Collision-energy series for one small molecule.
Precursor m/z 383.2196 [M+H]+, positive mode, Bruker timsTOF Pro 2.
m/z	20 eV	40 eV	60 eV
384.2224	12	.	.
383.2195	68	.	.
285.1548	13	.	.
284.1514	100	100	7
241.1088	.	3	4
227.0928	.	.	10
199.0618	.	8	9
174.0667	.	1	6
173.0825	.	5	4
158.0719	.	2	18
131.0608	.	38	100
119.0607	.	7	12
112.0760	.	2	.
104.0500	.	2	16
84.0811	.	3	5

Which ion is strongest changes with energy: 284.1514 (C15H18N5O+) at the low end, 131.0608 (C8H7N2+) at the high end.
Q: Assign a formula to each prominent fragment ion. 284.1514 C15H18N5O+; 158.0719 C9H8N3+; 131.0608 C8H7N2+; 119.0607 C7H7N2+
Assigned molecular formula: C20H26N6O2
Structure, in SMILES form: CC(C)CNC(=O)N1CCCC(c2nc(Cn3cnc4ccccc43)no2)C1
